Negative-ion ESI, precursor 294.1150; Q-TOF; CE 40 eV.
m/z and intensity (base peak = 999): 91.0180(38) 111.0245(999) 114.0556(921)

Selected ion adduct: [M-H]-
Neutral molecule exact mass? 295.1220
Candidate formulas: C15H18FNO4 (+1.0 ppm), C11H23ClN3O2P (+2.2 ppm), C13H15F2N5O (-7.4 ppm); 27 CHNOPSFCl formulas within 10 ppm
Proposed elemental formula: C15H18FNO4
Formula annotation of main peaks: 114.0556 C5H8NO2-, 91.0180 C6H3O-
Translate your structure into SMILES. O=C(O)C1CCCN1C(=O)CCCOc1ccccc1F
